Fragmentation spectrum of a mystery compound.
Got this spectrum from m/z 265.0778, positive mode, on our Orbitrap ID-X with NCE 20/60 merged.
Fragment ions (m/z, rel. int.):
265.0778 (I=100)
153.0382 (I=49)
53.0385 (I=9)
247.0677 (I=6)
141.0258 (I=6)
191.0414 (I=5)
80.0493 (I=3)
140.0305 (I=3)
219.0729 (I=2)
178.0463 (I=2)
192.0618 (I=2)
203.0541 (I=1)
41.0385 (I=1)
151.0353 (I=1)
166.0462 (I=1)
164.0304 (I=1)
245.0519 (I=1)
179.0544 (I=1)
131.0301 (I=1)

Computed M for [M+H]+: 265.0778 - 1.0073 = 264.0705
14 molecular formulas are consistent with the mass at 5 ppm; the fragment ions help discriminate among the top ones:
C8H11ClF2N6 +1.3 ppm, 74%
C13H10F2N2O2 -1.9 ppm, 99%
C8H16N4O2S2 -3.6 ppm, 36%
C6H7F3N8O +3.9 ppm, 88%
C8H13FN4O3S +4.9 ppm, 70%
C13H10F2N2O2 accounts for m/z 247.0677 as C13H9F2N2O+, something the runner-up C6H7F3N8O cannot do.
Highest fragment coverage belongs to C13H10F2N2O2, which deviates by -1.9 ppm and has RDBE 9.
Explaining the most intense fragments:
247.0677 C13H9F2N2O+, loss of water (H2O)
191.0414 C10H5F2N2+, loss of C3H6O2
Structure: O=C(O)c1nn(-c2ccc(F)c(F)c2)c2c1CCC2 (C13H10F2N2O2).
